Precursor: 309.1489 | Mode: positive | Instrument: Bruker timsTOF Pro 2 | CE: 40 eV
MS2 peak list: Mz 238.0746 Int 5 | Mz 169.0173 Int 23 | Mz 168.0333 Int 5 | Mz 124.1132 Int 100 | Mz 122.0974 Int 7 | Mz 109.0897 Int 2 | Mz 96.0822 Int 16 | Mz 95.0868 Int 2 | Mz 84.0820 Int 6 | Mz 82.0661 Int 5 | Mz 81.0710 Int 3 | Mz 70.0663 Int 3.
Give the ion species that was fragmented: [M+H]+. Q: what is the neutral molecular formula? C15H21ClN4O. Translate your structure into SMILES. O=C(NC1CCN(C2CC2)CC1)c1[nH]nc(C2CC2)c1Cl. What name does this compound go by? 4-chloro-3-cyclopropyl-N-(1-cyclopropylpiperidin-4-yl)-1H-pyrazole-5-carboxamide.
